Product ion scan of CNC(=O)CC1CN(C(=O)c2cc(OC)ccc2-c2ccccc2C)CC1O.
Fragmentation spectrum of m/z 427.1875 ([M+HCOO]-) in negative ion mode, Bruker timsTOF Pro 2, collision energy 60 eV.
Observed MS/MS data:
84.0091=6 C3H2NO2-; 148.0401=3 C8H6NO2-; 180.0582=15 C13H8O-; 181.0663=95 C13H9O-; 182.0739=4 C13H10O-; 195.0812=10 C14H11O-; 208.0532=100 C14H8O2-; 209.0606=4 C14H9O2-; 223.0754=9 C15H11O2-; 238.0880=3 C15H12NO2-
